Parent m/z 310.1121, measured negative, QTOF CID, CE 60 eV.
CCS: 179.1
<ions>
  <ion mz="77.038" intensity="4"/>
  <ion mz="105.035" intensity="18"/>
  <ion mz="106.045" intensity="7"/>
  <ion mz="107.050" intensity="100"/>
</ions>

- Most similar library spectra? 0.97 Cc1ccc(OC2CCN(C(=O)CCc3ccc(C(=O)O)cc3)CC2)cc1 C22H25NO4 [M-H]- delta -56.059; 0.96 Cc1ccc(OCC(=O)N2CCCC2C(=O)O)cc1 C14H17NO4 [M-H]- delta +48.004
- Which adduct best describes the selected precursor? [M-H]-
- Neutral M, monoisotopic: 311.1191
- Molecular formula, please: C15H21NO4S
- What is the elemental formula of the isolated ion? C15H20NO4S-
- For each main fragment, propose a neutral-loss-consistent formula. 107.050 C7H7O-, 106.045 C4H10OS-, 105.035 C7H5O-, 77.038 C6H5-
- What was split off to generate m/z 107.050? C8H13NO3S
- how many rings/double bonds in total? 6
- Name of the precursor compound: 2-(1,1-dioxo-1lambda6-thiolan-3-yl)-N-[2-(4-methylphenoxy)ethyl]acetamide
- What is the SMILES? C(C(=O)NCCOc1ccc(C)cc1)C1CCS(=O)(=O)C1
